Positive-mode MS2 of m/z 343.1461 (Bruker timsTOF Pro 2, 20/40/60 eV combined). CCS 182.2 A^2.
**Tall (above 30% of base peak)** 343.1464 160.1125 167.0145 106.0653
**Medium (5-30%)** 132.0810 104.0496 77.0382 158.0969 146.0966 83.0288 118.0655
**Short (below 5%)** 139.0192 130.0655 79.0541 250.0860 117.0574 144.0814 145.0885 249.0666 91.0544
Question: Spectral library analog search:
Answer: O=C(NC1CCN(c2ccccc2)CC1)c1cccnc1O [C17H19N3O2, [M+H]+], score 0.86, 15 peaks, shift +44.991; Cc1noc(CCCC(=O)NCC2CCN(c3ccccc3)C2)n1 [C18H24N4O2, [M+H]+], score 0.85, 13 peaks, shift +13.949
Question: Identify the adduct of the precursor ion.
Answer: [M+H]+
Question: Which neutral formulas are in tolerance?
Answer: C21H23ClO2 (+0.5 ppm), C19H19FN2O3 (+2.5 ppm), C27H18 (-5.9 ppm), C13H28Cl2N4S (-6.9 ppm); 65 CHNOPSFCl formulas within 10 ppm
Question: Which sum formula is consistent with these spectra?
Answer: C19H19FN2O3
Question: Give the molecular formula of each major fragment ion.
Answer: 167.0145 C8H4FO3+; 160.1125 C11H14N+; 106.0653 C7H8N+
Question: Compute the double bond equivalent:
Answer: 11
Question: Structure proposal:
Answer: O=C(O)c1ccc(C(=O)NCC2CCCN2c2ccccc2)c(F)c1
